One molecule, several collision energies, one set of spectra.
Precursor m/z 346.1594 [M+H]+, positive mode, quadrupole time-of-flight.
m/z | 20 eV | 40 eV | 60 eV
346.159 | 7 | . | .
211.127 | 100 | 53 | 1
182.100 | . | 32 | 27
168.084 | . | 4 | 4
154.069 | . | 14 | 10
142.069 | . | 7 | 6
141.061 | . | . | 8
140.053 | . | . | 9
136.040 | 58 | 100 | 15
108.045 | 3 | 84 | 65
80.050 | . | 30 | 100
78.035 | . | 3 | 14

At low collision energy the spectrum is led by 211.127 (C11H19N2S+); at high energy, 80.050 (C5H6N+) takes over.
Annotated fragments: 211.127 C11H19N2S+, 182.100 C10H16NS+, 154.069 C8H12NS+, 136.040 C7H6NO2+, 108.045 C6H6NO+, 80.050 C5H6N+, 78.035 C5H4N+. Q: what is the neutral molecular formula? C18H23N3O2S. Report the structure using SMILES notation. CC(C)c1csc(C2CCCN(C(=O)Cn3ccccc3=O)C2)n1. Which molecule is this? 1-(2-oxo-2-{3-[4-(propan-2-yl)-1,3-thiazol-2-yl]piperidin-1-yl}ethyl)-1,2-dihydropyridin-2-one.
